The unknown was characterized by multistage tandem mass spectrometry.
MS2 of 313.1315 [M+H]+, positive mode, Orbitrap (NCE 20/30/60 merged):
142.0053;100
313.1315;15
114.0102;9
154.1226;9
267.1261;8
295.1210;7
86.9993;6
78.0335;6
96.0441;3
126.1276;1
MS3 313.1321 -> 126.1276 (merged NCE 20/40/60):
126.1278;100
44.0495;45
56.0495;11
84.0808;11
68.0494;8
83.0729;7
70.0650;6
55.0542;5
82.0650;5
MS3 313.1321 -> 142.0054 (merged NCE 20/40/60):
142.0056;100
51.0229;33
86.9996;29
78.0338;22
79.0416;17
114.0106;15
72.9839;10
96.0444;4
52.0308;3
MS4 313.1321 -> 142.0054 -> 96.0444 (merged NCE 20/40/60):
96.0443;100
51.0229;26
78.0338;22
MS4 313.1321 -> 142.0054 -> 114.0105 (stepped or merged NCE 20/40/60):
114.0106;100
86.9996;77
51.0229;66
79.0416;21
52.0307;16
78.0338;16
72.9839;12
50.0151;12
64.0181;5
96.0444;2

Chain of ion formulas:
C15H22ClN2O3+ -(C7H6ClNO3)-> C8H16N+
C15H22ClN2O3+ -(C9H17NO2)-> C6H5ClNO+ -(CO)-> C5H5ClN+
Q: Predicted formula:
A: C15H21ClN2O3
Q: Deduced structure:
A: Cn1cc(Cl)cc1C(=O)N1CCCC(C(C)(C)C(=O)O)C1
